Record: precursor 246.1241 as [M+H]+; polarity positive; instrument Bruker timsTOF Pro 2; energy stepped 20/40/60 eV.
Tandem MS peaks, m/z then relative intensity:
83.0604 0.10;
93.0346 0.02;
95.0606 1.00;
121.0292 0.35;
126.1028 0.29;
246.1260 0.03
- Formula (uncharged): C13H15N3O2
- Annotated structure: CN(Cc1cnn(C)c1)C(=O)c1ccccc1O
